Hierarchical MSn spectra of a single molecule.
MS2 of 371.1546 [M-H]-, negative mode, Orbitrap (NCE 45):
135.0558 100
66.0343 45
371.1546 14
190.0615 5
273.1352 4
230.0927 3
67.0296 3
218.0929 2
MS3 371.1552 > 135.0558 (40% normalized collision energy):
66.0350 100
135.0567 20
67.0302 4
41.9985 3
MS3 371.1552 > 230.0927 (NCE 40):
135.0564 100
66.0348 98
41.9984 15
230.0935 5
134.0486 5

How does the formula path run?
C19H23N4O2S- -(C12H16N2OS)-> C7H7N2O-
C19H23N4O2S- -(C7H11NS)-> C12H12N3O2-
Proposed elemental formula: C19H24N4O2S
Which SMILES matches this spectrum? O=C(NCC1CCN(Cc2cccs2)CC1)c1cc(=O)[nH]c(C2CC2)n1
